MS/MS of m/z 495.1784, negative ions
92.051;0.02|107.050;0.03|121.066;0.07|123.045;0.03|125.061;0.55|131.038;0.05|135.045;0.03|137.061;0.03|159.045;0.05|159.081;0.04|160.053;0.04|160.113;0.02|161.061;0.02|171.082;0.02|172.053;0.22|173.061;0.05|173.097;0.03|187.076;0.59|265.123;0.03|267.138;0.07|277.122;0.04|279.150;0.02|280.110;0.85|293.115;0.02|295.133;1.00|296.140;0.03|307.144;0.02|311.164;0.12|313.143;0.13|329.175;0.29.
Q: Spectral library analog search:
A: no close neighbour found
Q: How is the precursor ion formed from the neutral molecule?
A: [M+Cl]-
Q: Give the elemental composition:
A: C25H32O8
Q: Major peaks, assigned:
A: 295.133 C19H19O3-; 280.110 C18H16O3-; 187.076 C12H11O2-; 172.053 C11H8O2-; 125.061 C7H9O2-
Q: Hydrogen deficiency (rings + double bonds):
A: 10
Q: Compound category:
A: Pregnane steroids
Q: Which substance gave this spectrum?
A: Prednisolone hemisuccinate
Q: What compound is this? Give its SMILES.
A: CC12C=CC(=O)C=C1CCC1C2C(O)CC2(C)C1CCC2(O)C(=O)COC(=O)CCC(=O)O
Q: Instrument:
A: Orbitrap ID-X
Q: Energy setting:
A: 60% (normalized)
